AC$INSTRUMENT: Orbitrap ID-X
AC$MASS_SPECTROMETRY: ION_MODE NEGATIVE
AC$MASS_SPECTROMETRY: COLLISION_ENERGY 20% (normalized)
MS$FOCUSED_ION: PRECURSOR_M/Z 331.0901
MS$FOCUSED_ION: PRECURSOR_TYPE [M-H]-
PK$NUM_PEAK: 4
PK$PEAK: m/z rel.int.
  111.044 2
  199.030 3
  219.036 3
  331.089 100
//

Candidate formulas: C17H14F2N2O3 (+0.4 ppm), C15H16F4N2S (+1.0 ppm), C10H14F2N8OS (-1.7 ppm), C9H21FN4O4S2 (-4.4 ppm); 41 CHNOPSFCl formulas within 5 ppm
Composition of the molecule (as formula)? C17H14F2N2O3
Class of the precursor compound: Haloquinolines
Top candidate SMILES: COCc1ccc(C(=O)Nc2cc(C)nc3c(F)cc(F)cc23)o1
